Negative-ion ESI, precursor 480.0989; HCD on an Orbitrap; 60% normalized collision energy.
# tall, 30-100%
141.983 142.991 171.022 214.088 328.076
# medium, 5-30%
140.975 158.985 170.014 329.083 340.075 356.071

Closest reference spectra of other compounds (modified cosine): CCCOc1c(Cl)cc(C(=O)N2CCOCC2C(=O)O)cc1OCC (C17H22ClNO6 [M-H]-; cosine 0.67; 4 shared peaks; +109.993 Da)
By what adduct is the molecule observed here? [M+Cl]-
Candidate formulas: C23H24ClNO6 (+0.6 ppm), C14H20FN9O5S (+0.6 ppm), C23H20N5O3P (-2.0 ppm), C13H24F5N3O6S (-2.5 ppm), C19H22F3N3O4S (+2.7 ppm); 124 CHNOPSFCl formulas within 5 ppm
What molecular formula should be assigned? C23H24ClNO6
Can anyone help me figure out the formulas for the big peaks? 328.076 C18H15ClNO3-; 214.088 C13H12NO2-; 171.022 C8H8ClO2-
Ring/double-bond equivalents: 12
Canonical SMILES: CCOc1cc(C2C3=C(CCCC3=O)NC3=C2C(=O)CCC3)cc(Cl)c1OCC(=O)O
